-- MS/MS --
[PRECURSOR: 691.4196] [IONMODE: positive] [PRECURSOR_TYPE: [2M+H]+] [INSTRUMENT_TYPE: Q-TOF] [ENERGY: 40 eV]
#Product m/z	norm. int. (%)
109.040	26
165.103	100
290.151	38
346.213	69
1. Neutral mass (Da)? 345.2052
2. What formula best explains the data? C19H27N3O3
3. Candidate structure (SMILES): CCOc1ccc(OCC)c(NC(=O)c2cnn(C(C)(C)C)c2C)c1
